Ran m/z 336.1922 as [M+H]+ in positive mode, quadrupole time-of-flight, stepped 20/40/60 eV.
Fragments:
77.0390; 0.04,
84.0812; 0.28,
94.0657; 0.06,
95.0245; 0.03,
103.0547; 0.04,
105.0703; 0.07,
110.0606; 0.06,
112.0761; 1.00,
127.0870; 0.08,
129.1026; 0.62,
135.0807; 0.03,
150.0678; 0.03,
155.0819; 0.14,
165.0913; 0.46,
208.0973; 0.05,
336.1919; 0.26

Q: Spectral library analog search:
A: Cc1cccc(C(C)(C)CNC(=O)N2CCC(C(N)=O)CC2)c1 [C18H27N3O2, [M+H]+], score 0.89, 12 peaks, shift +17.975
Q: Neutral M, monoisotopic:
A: 335.1845
Q: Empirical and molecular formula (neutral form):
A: C17H25N3O4
Q: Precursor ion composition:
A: C17H26N3O4+
Q: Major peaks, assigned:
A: 165.0913 C10H13O2+; 129.1026 C6H13N2O+; 112.0761 C6H10NO+
Q: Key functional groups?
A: amide; methoxy; urea; benzene ring; piperidine
Q: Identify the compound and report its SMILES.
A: c1(OC)cc(OC)ccc1CCNC(=O)N1CCC(C(N)=O)CC1
